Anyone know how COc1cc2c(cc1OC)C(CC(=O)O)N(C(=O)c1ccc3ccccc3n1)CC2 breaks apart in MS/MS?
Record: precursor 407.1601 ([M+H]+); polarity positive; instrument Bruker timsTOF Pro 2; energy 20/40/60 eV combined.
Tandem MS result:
ABUNDANT | 363.1708 [C22H23N2O3+], 128.0507 [C9H6N+], 179.1078 [C11H15O2+]
LESS ABUNDANT | 347.1399 [C21H19N2O3+], 191.1077 [C12H15O2+], 160.0895 [C11H12O+], 176.0844 [C11H12O2+], 389.1495 [C23H21N2O4+], 145.0658 [C10H9O+], 164.0843 [C10H12O2+], 216.1027 [C13H14NO2+]
LOW ABUNDANCE | 161.0606 [C10H9O2+], 159.0810 [C11H11O+], 407.1603 [C23H23N2O5+], 217.0864 [C13H13O3+], 156.0453 [C10H6NO+], 147.0814 [C10H11O+], 121.0658 [C8H9O+], 185.0797
